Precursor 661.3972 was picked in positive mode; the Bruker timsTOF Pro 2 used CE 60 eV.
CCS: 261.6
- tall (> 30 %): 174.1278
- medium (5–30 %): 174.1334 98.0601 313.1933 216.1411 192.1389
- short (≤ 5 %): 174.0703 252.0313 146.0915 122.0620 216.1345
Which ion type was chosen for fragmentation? [2M+H]+
Formula: C19H26N2O3
Q: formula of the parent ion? C38H53N4O6+
2D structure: C(=O)(CC1CCCC(=O)N1)N1CCC(c2ccccc2CO)CC1
